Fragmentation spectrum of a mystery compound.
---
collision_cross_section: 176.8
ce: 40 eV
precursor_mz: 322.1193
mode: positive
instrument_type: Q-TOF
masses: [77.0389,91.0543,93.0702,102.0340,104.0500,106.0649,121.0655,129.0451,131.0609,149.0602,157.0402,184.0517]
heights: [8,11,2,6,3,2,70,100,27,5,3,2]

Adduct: [M+H]+. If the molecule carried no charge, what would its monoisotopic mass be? 321.1113. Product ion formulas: 131.0609 C8H7N2+; 129.0451 C8H5N2+; 121.0655 C8H9O+. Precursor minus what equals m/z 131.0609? C10H9NO3. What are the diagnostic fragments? 91.0543 = benzyl/tropylium, 77.0389 = phenyl. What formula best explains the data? C18H15N3O3. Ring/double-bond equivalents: 13. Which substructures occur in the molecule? ester, amide, methoxy, benzene ring. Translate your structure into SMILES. COC(=O)C(NC(=O)c1cnc2ccccc2n1)c1ccccc1.
